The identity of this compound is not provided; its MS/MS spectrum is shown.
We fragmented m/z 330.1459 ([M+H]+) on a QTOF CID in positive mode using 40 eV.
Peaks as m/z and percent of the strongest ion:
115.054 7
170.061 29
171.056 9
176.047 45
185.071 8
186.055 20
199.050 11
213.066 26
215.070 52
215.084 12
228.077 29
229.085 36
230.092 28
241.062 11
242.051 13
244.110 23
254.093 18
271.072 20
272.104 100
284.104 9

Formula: C17H19N3O4
Smiles: n1oc2nc(-c3cc(C)oc3C)cc(C(=O)NCCCO)c2c1C
Name: 6-(2,5-dimethylfuran-3-yl)-N-(3-hydroxypropyl)-3-methyl-[1,2]oxazolo[5,4-b]pyridine-4-carboxamide
